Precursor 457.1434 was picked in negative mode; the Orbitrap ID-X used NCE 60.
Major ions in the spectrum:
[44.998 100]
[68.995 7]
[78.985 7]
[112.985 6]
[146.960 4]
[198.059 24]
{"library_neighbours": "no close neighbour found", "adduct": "[M+HCOO]-", "formula": "C22H24N2O4S", "precursor_ion": "C23H25N2O6S-", "smiles": "Cc1ccc(N(Cc2ccc(C(=O)NCc3ccco3)cc2)S(C)(=O)=O)cc1C"}
